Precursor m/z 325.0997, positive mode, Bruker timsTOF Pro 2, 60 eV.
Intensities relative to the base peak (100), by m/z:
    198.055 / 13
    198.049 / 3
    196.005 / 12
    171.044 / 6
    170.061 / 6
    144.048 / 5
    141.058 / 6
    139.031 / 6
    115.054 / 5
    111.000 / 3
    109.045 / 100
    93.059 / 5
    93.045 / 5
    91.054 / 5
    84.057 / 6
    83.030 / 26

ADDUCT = [M+Na]+
FORMULA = C13H19FN2O3S
NAME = 2-[(4-fluorophenyl)methanesulfonamido]-N,N,2-trimethylpropanamide
SMILES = CN(C)C(=O)C(C)(C)NS(=O)(=O)Cc1ccc(F)cc1
